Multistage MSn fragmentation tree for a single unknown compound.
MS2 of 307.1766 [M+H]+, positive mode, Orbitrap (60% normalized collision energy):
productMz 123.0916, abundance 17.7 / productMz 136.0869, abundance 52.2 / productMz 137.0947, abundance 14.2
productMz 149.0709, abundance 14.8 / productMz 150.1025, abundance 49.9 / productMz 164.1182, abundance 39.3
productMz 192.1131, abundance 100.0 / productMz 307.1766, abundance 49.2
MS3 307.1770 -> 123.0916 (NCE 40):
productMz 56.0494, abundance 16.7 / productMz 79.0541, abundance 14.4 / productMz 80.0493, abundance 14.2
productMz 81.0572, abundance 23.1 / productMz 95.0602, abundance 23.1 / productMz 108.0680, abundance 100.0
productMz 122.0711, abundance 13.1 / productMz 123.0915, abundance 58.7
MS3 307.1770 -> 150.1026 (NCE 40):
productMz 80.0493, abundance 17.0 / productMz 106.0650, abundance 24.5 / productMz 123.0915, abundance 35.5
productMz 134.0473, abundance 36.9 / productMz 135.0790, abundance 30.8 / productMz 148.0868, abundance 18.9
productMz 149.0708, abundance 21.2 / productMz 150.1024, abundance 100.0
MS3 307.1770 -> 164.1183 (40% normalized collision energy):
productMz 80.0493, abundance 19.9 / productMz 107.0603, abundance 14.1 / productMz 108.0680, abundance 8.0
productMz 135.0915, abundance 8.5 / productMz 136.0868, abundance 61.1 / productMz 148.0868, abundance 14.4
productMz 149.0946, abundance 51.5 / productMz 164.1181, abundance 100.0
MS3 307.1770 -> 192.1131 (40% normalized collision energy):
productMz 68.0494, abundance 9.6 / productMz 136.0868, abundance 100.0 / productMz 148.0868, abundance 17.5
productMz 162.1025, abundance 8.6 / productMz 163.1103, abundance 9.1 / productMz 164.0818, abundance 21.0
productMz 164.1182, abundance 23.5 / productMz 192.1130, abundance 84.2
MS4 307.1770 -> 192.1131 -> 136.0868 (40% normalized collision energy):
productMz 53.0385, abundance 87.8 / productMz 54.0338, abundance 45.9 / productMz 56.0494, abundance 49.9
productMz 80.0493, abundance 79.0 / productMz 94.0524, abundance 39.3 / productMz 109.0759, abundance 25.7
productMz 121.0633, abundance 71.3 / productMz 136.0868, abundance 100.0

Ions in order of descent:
C15H23N4O3+ -(C8H12N2O3)-> C7H11N2+
C15H23N4O3+ -(C7H11NO3)-> C8H12N3+
C15H23N4O3+ -(C6H9NO3)-> C9H14N3+
C15H23N4O3+ -(C5H9NO2)-> C10H14N3O+ -(C3H4O)-> C7H10N3+
- Write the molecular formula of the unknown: C15H22N4O3
- Structure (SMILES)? CCc1cc(N2CCOC(C(=O)N3CCOCC3)C2)ncn1
